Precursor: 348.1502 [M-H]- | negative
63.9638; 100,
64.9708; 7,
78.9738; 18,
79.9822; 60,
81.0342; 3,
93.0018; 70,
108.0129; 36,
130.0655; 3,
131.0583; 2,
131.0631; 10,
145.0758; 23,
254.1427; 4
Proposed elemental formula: C16H23N5O2S. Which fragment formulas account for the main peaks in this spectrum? 93.0018 C2H5O2S-, 79.9822 H2NO2S-, 63.9638 O2S-. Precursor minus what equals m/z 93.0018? C14H17N5. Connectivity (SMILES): CCc1nc(CNc2cccc3c2CCN(S(=O)(=O)CC)C3)n[nH]1. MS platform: Bruker timsTOF Pro 2. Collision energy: 60 eV. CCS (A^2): 183.9.
